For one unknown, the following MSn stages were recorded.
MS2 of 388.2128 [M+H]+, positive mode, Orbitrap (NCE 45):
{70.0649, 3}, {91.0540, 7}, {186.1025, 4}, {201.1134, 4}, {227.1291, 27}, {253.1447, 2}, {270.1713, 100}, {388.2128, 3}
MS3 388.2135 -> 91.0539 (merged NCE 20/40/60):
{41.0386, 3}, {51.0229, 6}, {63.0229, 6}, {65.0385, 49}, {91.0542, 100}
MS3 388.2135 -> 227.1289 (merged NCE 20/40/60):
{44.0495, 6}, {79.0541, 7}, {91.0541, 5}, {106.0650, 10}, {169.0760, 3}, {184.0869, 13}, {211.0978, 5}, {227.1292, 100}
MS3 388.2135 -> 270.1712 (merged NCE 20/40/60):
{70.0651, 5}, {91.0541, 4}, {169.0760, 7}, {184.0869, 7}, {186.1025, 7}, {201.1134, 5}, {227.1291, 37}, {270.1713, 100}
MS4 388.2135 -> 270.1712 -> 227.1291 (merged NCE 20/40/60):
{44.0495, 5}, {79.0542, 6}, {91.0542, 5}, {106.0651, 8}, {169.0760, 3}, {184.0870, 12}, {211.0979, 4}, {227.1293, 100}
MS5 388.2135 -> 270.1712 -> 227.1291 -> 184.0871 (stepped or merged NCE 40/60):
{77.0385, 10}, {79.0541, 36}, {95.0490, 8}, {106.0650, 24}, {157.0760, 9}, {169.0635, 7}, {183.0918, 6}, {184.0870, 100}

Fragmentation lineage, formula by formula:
C23H26N5O+ -(C16H19N5O)-> C7H7+
C23H26N5O+ -(C10H11NO)-> C13H15N4+
C23H26N5O+ -(C8H6O)-> C15H20N5+ -(C2H5N)-> C13H15N4+ -(C2H5N)-> C11H10N3+
{"formula": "C23H25N5O", "smiles": "Cc1ccc(Nc2ccc(N3CCN(C(=O)Cc4ccccc4)CC3)nn2)cc1"}
